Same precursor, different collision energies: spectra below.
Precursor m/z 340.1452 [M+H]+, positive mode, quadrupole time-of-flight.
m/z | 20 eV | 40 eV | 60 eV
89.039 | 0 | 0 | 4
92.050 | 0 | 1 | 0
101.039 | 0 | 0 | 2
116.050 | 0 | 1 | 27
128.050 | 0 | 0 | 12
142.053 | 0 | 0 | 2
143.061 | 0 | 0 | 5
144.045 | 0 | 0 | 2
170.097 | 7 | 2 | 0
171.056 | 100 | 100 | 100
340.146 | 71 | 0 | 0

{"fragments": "171.056 C10H7N2O+, 128.050 C9H6N+", "formula": "C22H17N3O", "smiles": "O=C(Nc1cnc2ccccc2c1)N(c1ccccc1)c1ccccc1"}
